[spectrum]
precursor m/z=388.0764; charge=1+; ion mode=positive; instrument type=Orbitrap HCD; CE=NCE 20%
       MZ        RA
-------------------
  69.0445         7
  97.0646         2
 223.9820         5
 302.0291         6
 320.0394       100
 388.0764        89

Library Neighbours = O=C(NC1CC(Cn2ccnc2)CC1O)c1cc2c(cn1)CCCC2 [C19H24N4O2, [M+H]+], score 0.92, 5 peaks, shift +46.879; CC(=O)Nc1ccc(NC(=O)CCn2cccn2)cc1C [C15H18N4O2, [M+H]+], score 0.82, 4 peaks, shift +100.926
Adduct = [M+H]+
Formula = C17H18BrN5O
Precursor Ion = C17H19BrN5O+
Rdbe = 11
Smiles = C(C1CC(O)C(Nc2nccc3c(Br)cncc23)C1)n1ccnc1
